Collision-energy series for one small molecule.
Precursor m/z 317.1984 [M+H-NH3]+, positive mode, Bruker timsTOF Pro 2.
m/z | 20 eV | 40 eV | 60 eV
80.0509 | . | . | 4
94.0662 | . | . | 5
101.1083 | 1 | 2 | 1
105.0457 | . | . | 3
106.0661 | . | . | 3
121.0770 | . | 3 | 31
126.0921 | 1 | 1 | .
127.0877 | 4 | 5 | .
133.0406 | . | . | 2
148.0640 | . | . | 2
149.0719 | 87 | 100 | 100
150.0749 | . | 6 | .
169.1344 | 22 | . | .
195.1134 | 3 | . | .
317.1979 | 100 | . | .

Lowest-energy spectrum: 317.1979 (C17H25N4O2+) on top. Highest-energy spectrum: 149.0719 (C8H9N2O+) on top.
Give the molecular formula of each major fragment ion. 149.0719 C8H9N2O+; 121.0770 C7H9N2+
Neutral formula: C17H27N5O2
Connectivity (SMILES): n1oc(C2CCC(CNCc3c(CC)nn(C)c3CC)O2)nc1C
